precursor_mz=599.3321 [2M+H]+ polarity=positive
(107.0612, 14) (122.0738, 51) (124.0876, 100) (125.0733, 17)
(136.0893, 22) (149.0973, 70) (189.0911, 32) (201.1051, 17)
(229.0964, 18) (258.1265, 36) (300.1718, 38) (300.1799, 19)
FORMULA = C17H21N3O2
PRECURSOR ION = C34H43N6O4+
FRAGMENTS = 149.0973 C10H13O+, 124.0876 C6H10N3+, 122.0738 C6H8N3+
SMILES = CC(C)c1ccc(OCC(=O)N2CCc3[nH]ncc3C2)cc1
INSTRUMENT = Bruker timsTOF Pro 2
COLLISION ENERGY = 60 eV
CCS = 246.0
